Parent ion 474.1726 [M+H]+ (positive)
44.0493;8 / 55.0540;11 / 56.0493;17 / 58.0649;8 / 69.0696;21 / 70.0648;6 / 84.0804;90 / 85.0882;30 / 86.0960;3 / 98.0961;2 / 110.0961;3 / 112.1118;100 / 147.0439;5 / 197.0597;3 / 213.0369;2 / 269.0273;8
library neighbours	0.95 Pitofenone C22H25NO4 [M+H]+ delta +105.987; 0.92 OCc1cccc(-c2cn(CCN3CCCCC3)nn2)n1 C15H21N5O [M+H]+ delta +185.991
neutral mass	473.1661
formula	C28H27NO4S
fragments	112.1118 C7H14N+; 85.0882 C5H11N+; 84.0804 C5H10N+; 69.0696 C5H9+; 56.0493 C3H6N+
diagnostic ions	84.0804 = tetrahydropyridinium (piperidine type)
class	Organic oxygen compounds > Organooxygen compounds > Carbonyl compounds
groups	ketone, phenol, tertiary amine, benzene ring, piperidine, thiophene
smiles	O=C(c1ccc(OCCN2CCCCC2)cc1)c1c(-c2ccc(O)cc2)sc2cc(O)ccc12
name	raloxifene
instrument	Orbitrap ID-X
collision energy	60% (normalized)
